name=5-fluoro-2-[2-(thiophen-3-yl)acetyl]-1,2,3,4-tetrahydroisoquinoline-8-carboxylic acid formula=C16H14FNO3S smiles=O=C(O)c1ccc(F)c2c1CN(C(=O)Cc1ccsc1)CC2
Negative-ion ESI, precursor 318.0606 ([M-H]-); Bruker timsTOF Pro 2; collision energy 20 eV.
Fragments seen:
strong (>30%): 274.0707 [C15H13FNOS-] 318.0613 [C16H13FNO3S-]
medium (5-30%): 174.0563 [C10H8NO2-] 176.0520 [C10H7FNO-] 298.0553 [C16H12NO3S-]
weak (<5%): 122.9905 [C6H3OS-] 232.0602 [C13H11FNS-] 254.0646 [C15H12NOS-]
